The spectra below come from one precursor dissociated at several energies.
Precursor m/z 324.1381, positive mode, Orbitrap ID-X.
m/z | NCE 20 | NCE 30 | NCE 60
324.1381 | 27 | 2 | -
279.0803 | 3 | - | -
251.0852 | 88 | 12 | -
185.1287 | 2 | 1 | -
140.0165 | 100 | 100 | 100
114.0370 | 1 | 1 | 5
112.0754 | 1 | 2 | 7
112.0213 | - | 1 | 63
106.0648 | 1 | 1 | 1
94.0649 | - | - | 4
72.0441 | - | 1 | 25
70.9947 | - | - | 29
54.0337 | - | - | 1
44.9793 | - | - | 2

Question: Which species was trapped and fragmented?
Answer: [M+H]+
Question: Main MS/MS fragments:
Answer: 251.0852 C12H15N2O2S+; 140.0165 C6H6NOS+; 112.0213 C5H6NS+; 72.0441 C3H6NO+
Question: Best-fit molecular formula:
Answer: C15H21N3O3S
Question: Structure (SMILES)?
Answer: C12CCOC1CC(C(=O)N(C)C)N2C(=O)c1sc(C)nc1C
